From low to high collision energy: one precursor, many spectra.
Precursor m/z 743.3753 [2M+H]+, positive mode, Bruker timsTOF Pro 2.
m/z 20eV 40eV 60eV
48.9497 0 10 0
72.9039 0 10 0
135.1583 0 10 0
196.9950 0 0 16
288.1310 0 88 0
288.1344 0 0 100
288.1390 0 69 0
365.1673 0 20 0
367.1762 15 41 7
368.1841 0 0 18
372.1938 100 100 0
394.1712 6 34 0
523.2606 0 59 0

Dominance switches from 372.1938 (C20H26N3O4+) to 288.1344 (C15H18N3O3+) across the collision energy range.
- What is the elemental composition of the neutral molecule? C20H25N3O4
- Structure, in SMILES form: Cc1noc(C)c1CC(=O)Nc1ccc2c(c1)N(C(=O)C(C)(C)C)CCO2
- What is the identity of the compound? 2-(3,5-dimethyl-1,2-oxazol-4-yl)-N-[4-(2,2-dimethylpropanoyl)-3,4-dihydro-2H-1,4-benzoxazin-6-yl]acetamide
